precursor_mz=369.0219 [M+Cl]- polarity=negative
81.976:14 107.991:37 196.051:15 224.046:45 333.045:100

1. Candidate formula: C17H10N4O2S
2. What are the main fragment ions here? 333.045 C17H9N4O2S-; 224.046 C12H6N3O2-; 107.991 C5H2NS-
3. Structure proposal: O=C(Nc1ccc2nc(-c3ccco3)[nH]c2c1)c1sccc1C#N
4. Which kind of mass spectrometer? Orbitrap ID-X, MSn scans merged into one pseudo-MS2
5. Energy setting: stepped or merged NCE 20/30/40/60
